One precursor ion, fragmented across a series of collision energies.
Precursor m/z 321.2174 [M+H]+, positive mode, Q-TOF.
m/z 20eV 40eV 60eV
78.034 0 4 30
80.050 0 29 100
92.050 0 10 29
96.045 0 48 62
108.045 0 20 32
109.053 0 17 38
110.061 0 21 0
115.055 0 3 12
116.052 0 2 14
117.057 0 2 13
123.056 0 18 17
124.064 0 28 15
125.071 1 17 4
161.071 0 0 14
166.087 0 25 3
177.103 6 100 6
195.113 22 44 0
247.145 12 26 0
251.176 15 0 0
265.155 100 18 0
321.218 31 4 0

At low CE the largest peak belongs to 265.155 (C14H21N2O3+); by high CE, 80.050 (C5H6N+) is largest.
What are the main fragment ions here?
265.155 C14H21N2O3+; 251.176 C14H23N2O2+; 247.145 C14H19N2O2+; 195.113 C10H15N2O2+; 177.103 C10H13N2O+; 166.087 C9H12NO2+; 161.071 C9H9N2O+; 125.071 C6H9N2O+
Provide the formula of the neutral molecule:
C18H28N2O3
2D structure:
CC1(C)CC(NCc2ccnc(OC3CCOC3)c2)C(C)(C)O1
Title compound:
2,2,5,5-tetramethyl-N-{[2-(oxolan-3-yloxy)pyridin-4-yl]methyl}oxolan-3-amine
